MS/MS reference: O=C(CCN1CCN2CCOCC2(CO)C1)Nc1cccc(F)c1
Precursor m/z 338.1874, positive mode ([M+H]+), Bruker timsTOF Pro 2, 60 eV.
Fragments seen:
strong (>30%): 70.0658 [C4H8N+] 82.0658 [C5H8N+] 84.0816 [C5H10N+] 94.0658 96.0815 [C6H10N+] 98.0607 [C5H8NO+] 100.0765 [C5H10NO+] 109.0766 111.0921 [C6H11N2+] 112.0763 [C6H10NO+] 124.0762 [C7H10NO+] 124.0999 [C7H12N2+] 139.0872 154.1104 [C8H14N2O+]
medium (5-30%): 97.0775 [C5H9N2+] 185.1289 [C9H17N2O2+]
